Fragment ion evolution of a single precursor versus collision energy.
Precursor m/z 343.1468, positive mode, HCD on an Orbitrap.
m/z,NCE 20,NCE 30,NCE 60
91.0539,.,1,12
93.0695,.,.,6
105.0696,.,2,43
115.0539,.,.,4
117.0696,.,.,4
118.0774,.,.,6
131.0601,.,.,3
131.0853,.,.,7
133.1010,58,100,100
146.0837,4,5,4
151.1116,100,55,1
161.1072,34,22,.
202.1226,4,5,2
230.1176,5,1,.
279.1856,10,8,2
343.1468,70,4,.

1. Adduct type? [M+H]+
2. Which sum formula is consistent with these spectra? C19H22N2O2S
3. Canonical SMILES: Cc1cc2ncn(S(=O)(=O)c3c(C)c(C)cc(C)c3C)c2cc1C
